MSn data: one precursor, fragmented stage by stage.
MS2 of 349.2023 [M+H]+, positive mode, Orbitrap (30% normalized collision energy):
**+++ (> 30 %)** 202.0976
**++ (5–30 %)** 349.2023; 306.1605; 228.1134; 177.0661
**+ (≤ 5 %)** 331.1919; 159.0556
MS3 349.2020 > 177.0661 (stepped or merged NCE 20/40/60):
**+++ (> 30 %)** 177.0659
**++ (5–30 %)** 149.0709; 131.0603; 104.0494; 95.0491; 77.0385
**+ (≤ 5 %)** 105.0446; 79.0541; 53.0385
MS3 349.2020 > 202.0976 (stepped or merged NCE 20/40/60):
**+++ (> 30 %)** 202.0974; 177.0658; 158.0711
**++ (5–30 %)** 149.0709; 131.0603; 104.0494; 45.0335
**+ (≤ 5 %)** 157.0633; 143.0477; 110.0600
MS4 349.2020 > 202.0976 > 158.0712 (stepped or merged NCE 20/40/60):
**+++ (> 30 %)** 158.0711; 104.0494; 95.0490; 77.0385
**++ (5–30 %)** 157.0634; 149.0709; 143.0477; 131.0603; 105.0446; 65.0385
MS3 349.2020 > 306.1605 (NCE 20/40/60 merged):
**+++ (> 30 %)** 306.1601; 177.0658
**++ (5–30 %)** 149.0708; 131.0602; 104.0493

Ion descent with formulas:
C21H25N4O+ -(C10H13N)-> C11H12N3O+ -(C2H4O)-> C9H8N3+
C21H25N4O+ -(C2H5N)-> C19H20N3O+
1. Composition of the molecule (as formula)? C21H24N4O
2. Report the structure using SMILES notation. Cc1ccn2cc(C(=O)N3CCN(c4cccc(C)c4C)CC3)nc2c1
